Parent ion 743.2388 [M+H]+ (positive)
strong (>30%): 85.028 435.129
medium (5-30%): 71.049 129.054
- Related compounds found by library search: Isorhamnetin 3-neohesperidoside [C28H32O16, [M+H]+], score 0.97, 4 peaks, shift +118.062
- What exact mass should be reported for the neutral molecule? 742.2320
- Formula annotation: C33H42O19
- Interpreted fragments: 435.129 C21H23O10+, 129.054 C6H9O3+, 85.028 C4H5O2+, 71.049 C4H7O+
- In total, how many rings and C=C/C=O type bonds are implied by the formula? 13
- Structure, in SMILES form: CC1OC(OCC2OC(Oc3c(-c4ccc(OCCO)c(OCCO)c4)oc4cc(OCCO)cc(O)c4c3=O)C(O)C(O)C2O)C(O)C(O)C1O
- What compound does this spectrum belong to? Troxerutin
- Which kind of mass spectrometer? Orbitrap ID-X
- Energy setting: NCE 20%
